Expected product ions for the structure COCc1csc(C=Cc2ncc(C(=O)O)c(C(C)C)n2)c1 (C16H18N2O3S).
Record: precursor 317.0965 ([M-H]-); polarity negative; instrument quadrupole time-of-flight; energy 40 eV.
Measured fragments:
94.996	3	C5H3S-
127.022	2	C6H7OS-
167.061	4
178.032	4
179.061	2
181.077	2
198.025	6
212.042	19	C12H8N2S-
213.049	17	C12H9N2S-
215.064	4	C12H11N2S-
231.059	5	C12H11N2OS-
245.077	100	C13H13N2OS-
